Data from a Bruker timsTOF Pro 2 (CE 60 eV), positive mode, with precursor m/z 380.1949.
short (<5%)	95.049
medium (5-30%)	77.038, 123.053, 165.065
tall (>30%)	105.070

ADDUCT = [M+Na]+
CANDIDATE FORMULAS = C12H29ClFN7O2 (+0.4 ppm), C20H27N3O3 (+1.2 ppm), C18H26F3N3O (+8.1 ppm), C17H28F5NO (-9.6 ppm); 39 CHNOPSFCl formulas within 10 ppm
FORMULA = C20H27N3O3
FRAGMENTS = 105.070 C8H9+, 95.049 C6H7O+, 77.038 C6H5+
SMILES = Cc1ccc(Cn2nc(C)c(C(=O)NCCC(=O)OC(C)C)c2C)cc1
